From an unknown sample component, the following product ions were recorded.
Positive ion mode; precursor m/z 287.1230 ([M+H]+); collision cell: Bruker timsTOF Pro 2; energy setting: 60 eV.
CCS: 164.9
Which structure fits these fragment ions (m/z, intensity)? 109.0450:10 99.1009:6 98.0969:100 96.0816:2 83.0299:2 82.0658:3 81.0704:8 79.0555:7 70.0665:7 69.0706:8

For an [M+H]+ ion, the uncharged species has mass 287.1230 - 1.0073 = 286.1157 Da.
Elemental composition C13H19FN2O2S (+2.1 ppm, RDBE 5), picked from 31 formulas within 10 ppm.
Product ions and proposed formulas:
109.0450 C7H6F+, loss of C6H14N2O2S; fluorobenzyl
98.0969 C6H12N+, loss of C7H8FNO2S
81.0704 C6H9+, loss of C7H11FN2O2S
70.0665 C4H8N+, loss of C9H12FNO2S
69.0706 C5H9+, loss of C8H11FN2O2S
Structural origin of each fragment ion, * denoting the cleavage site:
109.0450 *c1c(C)cccc1F
98.0969 *C1CCCNCC1
The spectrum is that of N-(azepan-4-yl)-2-fluoro-6-methylbenzene-1-sulfonamide, C13H19FN2O2S, SMILES Cc1cccc(F)c1S(=O)(=O)NC1CCCNCC1.
